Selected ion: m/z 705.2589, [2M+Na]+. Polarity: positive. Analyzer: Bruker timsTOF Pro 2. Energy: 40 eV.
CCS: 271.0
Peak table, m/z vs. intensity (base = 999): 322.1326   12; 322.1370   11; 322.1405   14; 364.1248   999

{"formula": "C16H18F3N3O2", "precursor_ion": "C32H36F6N6NaO4+"}
